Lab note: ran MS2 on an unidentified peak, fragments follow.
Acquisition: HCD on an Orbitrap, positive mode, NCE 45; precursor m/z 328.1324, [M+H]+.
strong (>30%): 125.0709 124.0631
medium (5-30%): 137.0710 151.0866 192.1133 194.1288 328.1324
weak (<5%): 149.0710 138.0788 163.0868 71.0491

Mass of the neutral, [M+H]+ basis: 328.1324 - 1.0073 = 327.1251 Da
Elemental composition C14H21N3O4S (-0.5 ppm, RDBE 6), picked from 24 formulas within 5 ppm.
The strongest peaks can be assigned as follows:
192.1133 C10H14N3O+, loss of C4H8O3S
151.0866 C8H11N2O+, loss of C6H11NO3S
137.0710 C7H9N2O+, loss of C7H13NO3S
125.0709 C6H9N2O+, loss of C8H13NO3S
124.0631 C6H8N2O+, loss of C8H14NO3S
Fragment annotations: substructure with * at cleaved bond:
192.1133 *N1CCN(c2cc(OC)ccn2)CC1
125.0709 *N(*)c1cc(OC)ccn1
124.0631 *N(*)c1cc(OC)ccn1
What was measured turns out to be COc1ccnc(N2CCN(S(=O)(=O)C3CCOC3)CC2)c1, i.e. C14H21N3O4S.
